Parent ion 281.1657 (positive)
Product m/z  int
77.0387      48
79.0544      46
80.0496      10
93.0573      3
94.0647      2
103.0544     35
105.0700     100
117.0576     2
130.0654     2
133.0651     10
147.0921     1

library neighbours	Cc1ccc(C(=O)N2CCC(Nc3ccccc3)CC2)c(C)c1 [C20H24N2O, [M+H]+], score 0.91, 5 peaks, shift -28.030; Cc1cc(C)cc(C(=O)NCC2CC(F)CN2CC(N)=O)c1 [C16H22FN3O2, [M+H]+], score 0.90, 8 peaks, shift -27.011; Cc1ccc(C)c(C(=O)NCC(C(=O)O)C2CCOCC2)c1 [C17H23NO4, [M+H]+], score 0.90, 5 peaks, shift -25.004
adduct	[M+H]+
formula	C18H20N2O
precursor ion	C18H21N2O+
fragments	133.0651 C9H9O+; 105.0700 C8H9+; 103.0544 C8H7+; 80.0496 C5H6N+; 77.0387 C6H5+
diagnostic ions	77.0387 = phenyl
smiles	Cc1ccc(C)c(C(=O)N2CCCC2c2ccncc2)c1
instrument	Bruker timsTOF Pro 2
collision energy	60 eV
ccs	173.9
